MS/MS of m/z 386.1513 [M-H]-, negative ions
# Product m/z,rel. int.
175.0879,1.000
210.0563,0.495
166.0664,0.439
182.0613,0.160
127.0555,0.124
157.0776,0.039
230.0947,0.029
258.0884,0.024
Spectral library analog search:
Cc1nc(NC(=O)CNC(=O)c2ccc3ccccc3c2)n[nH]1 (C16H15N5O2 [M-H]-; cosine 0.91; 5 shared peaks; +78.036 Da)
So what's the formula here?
C23H21N3O3
Annotate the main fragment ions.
210.0563 C13H8NO2-; 182.0613 C12H8NO-; 175.0879 C10H11N2O-; 166.0664 C12H8N-; 127.0555 C10H7-
Annotation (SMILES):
O=C(CNC(=O)c1ccc2ccccc2c1)Nc1cccc(N2CCCC2=O)c1
Instrument:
Bruker timsTOF Pro 2
CE:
40 eV
CCS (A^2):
206.5
